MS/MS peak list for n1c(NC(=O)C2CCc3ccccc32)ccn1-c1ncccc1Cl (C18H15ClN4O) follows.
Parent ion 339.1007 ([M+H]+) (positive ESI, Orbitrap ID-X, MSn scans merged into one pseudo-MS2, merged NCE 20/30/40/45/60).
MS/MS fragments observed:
HIGH, over 30%: 91.0542 [C7H7+] / 115.0542 [C9H7+] / 117.0698 [C9H9+] / 127.0183 [C9H3O+] / 195.0433 [C8H8ClN4+] | MID, 5 to 30%: 65.0386 / 130.0054 / 131.0604
